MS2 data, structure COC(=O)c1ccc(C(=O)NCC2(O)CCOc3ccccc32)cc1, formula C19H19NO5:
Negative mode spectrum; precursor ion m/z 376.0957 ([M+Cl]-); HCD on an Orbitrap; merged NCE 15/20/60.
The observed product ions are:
340.118 (100, C19H18NO5-), 376.095 (68), 121.029 (34, C7H5O2-), 93.034 (7, C6H5O-)
